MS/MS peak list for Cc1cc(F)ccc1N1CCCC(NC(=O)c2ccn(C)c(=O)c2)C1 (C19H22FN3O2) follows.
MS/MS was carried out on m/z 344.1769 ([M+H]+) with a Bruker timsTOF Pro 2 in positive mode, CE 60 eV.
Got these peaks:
m/z: 80.050; 109.045; 135.048; 136.056; 138.071; 148.056; 149.064; 150.071; 162.072; 164.088; 176.087; 192.119
int: 27.4; 58.9; 26.7; 100.0; 19.2; 30.4; 34.1; 18.9; 17.2; 28.2; 17.9; 29.5
ion: C5H6N+; C7H6F+; C8H6FN+; C8H7FN+; C8H9FN+; C9H7FN+; C9H8FN+; C9H9FN+; C10H9FN+; C10H11FN+; C11H11FN+; C12H15FN+
CCS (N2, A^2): 184.9
